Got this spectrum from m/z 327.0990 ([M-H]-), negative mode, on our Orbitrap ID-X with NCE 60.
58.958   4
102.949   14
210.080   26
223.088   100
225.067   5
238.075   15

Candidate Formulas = C23H14F2 (-0.2 ppm), C17H16N2O5 (+1.1 ppm), C14H17FN2O6 (-2.4 ppm); 31 CHNOPSFCl formulas within 5 ppm
Formula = C17H16N2O5
Precursor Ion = C17H15N2O5-
Fragments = 238.075 C14H10N2O2-; 223.088 C14H11N2O-
Rdbe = 11
Smiles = c1(C(=O)O)c(C)nc(C)c2c(O)nc3cc(OC)c(OC)cc3c12
